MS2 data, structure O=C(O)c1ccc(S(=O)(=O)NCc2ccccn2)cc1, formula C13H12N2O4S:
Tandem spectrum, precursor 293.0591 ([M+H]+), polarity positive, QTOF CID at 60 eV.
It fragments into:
Major: [92.050 [C6H6N+] / 80.050 [C5H6N+] / 107.061 [C6H7N2+]]
Moderate: [65.039 / 79.042 [C5H5N+] / 75.024 [C6H3+] / 121.029 [C7H5O2+] / 105.045 [C6H5N2+] / 78.034 [C5H4N+]]
Minor: [93.034 [C6H5O+] / 137.018 / 103.018 [C7H3O+] / 78.047 [C6H6+]]
CCS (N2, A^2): 167.9
